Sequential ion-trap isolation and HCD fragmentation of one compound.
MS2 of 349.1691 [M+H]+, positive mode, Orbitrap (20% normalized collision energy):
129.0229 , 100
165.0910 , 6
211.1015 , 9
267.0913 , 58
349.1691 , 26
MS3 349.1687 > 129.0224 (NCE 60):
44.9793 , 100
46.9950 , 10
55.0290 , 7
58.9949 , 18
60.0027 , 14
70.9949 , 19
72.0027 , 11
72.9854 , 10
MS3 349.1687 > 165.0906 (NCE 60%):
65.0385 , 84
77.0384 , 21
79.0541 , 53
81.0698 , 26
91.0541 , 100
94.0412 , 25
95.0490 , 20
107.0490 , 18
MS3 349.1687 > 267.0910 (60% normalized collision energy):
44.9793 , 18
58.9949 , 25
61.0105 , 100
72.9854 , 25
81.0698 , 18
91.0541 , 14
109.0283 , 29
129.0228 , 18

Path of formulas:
C17H25N4O2S+ -(C14H20O2)-> C3H5N4S+
C17H25N4O2S+ -(C7H12N4S)-> C10H13O2+
C17H25N4O2S+ -(C6H10)-> C11H15N4O2S+
What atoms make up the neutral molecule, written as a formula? C17H24N4O2S. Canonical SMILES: c1(SCCOc2ccc(OCC)cc2)nnnn1C1CCCCC1.
